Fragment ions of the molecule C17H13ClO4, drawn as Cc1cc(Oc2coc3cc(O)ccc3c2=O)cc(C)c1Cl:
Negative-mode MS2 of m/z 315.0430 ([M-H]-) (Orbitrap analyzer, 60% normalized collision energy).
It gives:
tall, above 30% of base peak: 315.042 [C17H12ClO4-] / 177.019 [C9H5O4-] / 176.011 [C9H4O4-] / 148.016 [C8H4O3-] / 135.008 / 132.021 [C8H4O2-] / 120.021 / 108.021 / 92.026
medium, 5-30%: 160.016 [C9H4O3-] / 155.026 [C8H8ClO-] / 153.019 / 103.018 [C7H3O-] / 95.013 / 91.018
short, below 5%: 149.024 [C8H5O3-] / 121.029 / 82.005
